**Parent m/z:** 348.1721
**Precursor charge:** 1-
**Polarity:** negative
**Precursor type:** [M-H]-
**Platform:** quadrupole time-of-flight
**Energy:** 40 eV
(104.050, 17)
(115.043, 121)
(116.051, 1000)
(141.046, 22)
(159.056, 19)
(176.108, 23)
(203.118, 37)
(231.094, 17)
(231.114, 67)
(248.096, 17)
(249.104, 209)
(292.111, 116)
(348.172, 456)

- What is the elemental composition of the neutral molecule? C21H23N3O2
- Fragmentation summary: 292.111 C17H14N3O2-; 249.104 C16H13N2O-; 231.114 C13H15N2O2-; 203.118 C12H15N2O-; 116.051 C8H6N-; 115.043 C8H5N-
- Neutral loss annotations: C4H8 (butene) to 292.111
- What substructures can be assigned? amide; benzene ring; indole
- Annotation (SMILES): CC(C)(C)NC(=O)c1cccc(CNC(=O)c2ccc3[nH]ccc3c2)c1
- Known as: N-{[3-(tert-butylcarbamoyl)phenyl]methyl}-1H-indole-5-carboxamide
